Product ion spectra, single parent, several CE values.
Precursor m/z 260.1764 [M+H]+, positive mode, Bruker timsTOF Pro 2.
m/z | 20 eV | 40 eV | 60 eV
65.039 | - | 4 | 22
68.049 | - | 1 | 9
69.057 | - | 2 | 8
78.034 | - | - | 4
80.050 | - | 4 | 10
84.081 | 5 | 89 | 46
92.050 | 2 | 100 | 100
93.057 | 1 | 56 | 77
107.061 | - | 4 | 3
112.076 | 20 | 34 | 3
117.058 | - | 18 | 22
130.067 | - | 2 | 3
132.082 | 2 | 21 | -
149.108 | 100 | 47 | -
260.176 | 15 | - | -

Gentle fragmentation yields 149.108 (C9H13N2+) as the main ion, while stronger fragmentation makes 92.050 (C6H6N+) the main ion.
1. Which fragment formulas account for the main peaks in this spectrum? 149.108 C9H13N2+, 132.082 C9H10N+, 117.058 C8H7N+, 112.076 C6H10NO+, 93.057 C6H7N+, 92.050 C6H6N+, 84.081 C5H10N+, 65.039 C5H5+
2. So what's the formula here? C15H21N3O
3. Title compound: N-cyclopropyl-3-(methylamino)-N-[(pyridin-2-yl)methyl]cyclobutane-1-carboxamide
4. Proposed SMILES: N(C)C1CC(C(=O)N(Cc2ccccn2)C2CC2)C1
